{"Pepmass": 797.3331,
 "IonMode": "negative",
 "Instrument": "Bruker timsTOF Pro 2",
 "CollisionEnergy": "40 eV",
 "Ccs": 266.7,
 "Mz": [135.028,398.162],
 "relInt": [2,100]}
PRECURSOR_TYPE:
[2M-H]-
Which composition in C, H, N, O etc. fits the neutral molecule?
C20H22FN5O3
